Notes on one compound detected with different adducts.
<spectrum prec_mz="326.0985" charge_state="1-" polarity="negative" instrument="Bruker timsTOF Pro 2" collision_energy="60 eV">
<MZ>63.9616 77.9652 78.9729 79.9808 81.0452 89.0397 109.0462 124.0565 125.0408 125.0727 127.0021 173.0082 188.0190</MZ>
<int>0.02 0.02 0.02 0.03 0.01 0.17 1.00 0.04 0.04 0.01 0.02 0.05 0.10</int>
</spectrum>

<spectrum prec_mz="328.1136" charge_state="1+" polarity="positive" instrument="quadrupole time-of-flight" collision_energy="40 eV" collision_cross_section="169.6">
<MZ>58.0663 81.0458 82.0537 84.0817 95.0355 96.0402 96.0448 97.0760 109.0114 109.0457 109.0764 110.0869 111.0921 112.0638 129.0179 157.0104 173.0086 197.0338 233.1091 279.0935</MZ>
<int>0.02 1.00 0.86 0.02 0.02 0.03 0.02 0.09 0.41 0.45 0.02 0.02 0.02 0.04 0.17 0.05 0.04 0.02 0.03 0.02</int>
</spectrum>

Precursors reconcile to 327.1058 from 326.0985 as [M-H]-, 327.1063 from 328.1136 as [M+H]+.
1. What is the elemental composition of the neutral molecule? C14H18FN3O3S
2. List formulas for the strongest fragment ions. from the [M-H]- precursor, 188.0190 C7H7FNO2S-, 173.0082 C7H6FO2S-, 109.0462 C7H6F-, 89.0397 C7H5-, 79.9808 H2NO2S-
3. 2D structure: Cc1cc(F)ccc1S(=O)(=O)NCc1coc(CN(C)C)n1
